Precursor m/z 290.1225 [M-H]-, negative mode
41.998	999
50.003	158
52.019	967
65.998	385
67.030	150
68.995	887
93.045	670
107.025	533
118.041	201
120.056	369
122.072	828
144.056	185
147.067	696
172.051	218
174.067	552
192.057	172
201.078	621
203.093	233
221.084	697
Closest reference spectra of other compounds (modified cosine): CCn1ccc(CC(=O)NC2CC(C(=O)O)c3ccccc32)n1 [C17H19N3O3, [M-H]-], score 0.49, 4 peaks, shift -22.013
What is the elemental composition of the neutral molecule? C11H16F3N5O
Note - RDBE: 5
2D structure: O=C(NC(CCN)C(F)(F)F)c1n[nH]c2c1CNCC2
MS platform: Orbitrap ID-X
CE: 60% (normalized)
